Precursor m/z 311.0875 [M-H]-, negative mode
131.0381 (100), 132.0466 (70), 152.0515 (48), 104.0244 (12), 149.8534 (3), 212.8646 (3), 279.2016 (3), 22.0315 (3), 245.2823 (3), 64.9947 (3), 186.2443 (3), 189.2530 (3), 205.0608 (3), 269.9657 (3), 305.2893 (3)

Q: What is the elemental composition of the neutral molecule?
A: C14H17FN2O3S
Q: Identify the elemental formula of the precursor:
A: C14H16FN2O3S-
Q: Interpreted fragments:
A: 152.0515 C8H7FNO-; 131.0381 C8H5NO-
Q: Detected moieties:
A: amide; sulfonamide; benzene ring; aryl fluoride; alkyne
Q: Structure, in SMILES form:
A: C#CC(C)(CC)NS(=O)(=O)c1ccc(F)c(NC(C)=O)c1
Q: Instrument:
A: Bruker timsTOF Pro 2
Q: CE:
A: 60 eV
Q: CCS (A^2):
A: 175.9
